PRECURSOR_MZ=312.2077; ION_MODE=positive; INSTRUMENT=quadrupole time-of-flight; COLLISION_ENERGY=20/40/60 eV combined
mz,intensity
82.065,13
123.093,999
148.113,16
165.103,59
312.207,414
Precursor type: [M+H]+. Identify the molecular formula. C19H25N3O. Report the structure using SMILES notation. Cc1nn(C)c(C)c1CCC(=O)Nc1cccc2c1CCCC2.
